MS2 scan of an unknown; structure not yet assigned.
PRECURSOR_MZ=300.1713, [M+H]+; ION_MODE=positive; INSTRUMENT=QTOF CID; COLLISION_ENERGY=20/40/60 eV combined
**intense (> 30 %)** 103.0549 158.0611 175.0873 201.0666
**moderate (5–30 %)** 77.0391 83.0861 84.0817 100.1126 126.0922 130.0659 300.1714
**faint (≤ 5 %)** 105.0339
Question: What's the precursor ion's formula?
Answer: C17H22N3O2+
Question: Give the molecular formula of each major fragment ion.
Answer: 201.0666 C11H9N2O2+; 175.0873 C10H11N2O+; 158.0611 C10H8NO+; 130.0659 C9H8N+; 126.0922 C7H12NO+
Question: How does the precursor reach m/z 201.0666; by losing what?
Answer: C6H13N
Question: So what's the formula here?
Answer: C17H21N3O2
Question: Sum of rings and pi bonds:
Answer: 9
Question: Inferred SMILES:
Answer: CC(C)C1CCN1C(=O)NCc1coc(-c2ccccc2)n1
